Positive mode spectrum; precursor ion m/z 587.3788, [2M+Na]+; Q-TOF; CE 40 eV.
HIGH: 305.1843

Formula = C15H26N2O3
Precursor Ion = C30H52N4NaO6+
